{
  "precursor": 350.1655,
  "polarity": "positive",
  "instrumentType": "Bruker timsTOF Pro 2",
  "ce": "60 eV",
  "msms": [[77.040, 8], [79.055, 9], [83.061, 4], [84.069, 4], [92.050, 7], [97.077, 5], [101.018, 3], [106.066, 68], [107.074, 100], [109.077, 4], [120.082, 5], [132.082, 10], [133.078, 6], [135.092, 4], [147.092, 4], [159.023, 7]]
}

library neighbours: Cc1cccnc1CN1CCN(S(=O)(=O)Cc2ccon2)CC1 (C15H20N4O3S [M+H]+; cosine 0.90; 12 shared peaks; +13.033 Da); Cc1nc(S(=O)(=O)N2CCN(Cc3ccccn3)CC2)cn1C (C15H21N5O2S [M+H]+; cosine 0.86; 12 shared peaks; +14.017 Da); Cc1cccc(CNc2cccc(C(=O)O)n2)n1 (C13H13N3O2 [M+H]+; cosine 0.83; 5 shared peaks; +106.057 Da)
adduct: [M+H]+
candidate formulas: C16H23N5O2S (+2.8 ppm), C13H21F2N5O4 (+5.9 ppm), C10H23ClF3N7O (-6.4 ppm), C13H19N9O3 (-8.2 ppm); 52 CHNOPSFCl formulas within 10 ppm
formula: C16H23N5O2S
smiles: Cc1cccnc1CN1CCN(S(=O)(=O)c2cn(C)c(C)n2)CC1
